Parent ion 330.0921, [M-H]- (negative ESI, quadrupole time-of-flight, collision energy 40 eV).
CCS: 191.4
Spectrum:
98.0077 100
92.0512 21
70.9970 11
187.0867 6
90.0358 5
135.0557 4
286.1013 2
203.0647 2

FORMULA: C16H17N3O3S
SMILES: Cc1csc(C(NC(=O)c2ccc(C(=O)O)c(C)n2)C2CC2)n1
